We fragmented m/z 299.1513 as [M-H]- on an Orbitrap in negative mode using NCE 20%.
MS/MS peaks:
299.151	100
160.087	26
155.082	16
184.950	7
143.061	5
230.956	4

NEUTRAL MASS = 300.1586
FORMULA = C16H20N4O2
RDBE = 9
SMILES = CC(NC(=O)C1CCN(C)C(=O)C1)c1nc2ccccc2[nH]1
NAME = N-[(1S)-1-(1H-1,3-benzodiazol-2-yl)ethyl]-1-methyl-2-oxopiperidine-4-carboxamide
